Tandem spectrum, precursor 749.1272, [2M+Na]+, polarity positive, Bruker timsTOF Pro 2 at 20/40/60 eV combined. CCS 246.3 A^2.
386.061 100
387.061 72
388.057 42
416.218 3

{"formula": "C18H18ClNO3S"}
